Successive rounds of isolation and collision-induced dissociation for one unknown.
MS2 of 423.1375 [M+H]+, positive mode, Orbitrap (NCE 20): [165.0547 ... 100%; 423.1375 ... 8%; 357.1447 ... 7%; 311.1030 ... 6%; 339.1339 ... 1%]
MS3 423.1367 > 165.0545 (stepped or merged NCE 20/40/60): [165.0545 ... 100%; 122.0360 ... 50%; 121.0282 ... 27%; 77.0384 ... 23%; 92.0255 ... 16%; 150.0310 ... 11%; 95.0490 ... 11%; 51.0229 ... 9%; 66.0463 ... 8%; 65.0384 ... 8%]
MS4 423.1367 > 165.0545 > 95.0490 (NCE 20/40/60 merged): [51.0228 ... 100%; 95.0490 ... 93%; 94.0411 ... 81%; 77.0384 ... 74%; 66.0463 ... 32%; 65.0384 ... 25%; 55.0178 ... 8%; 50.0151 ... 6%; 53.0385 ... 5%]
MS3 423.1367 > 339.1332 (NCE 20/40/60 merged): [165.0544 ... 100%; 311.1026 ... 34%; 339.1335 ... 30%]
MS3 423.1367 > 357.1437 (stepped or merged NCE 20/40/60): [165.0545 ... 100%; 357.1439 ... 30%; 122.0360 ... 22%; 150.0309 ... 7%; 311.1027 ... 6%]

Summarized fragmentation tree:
C23H23N2O4S+ -(C14H14N2OS)-> C9H9O3+ -(C3H2O2)-> C6H7O+
C23H23N2O4S+ -(C4H4S)-> C19H19N2O4+
{"formula": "C23H22N2O4S", "smiles": "COc1cccc(C(=O)Nc2ccc3c(c2)N(C(=O)c2cccs2)CCC3)c1OC"}
